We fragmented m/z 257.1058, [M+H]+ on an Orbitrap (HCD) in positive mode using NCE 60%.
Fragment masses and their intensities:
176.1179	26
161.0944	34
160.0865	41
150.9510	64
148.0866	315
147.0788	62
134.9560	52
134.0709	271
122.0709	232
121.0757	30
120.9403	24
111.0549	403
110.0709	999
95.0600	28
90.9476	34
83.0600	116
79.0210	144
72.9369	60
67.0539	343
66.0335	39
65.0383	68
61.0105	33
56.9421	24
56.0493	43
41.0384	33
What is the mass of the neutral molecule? 256.0994. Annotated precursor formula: C10H17N4O2S+. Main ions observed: 160.0865 C9H10N3+; 148.0866 C8H10N3+; 147.0788 C8H9N3+; 134.0709 C7H8N3+; 122.0709 C6H8N3+; 110.0709 C5H8N3+; 67.0539 C5H7+; 65.0383 C5H5+. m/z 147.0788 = C8H9N3+. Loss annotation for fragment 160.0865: CH7NO2S. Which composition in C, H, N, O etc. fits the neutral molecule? C10H16N4O2S. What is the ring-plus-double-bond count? 5. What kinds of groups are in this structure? aniline nitrogen, sulfonamide, pyrimidine. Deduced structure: Cc1cnc(NCC2(S(N)(=O)=O)CCC2)nc1.
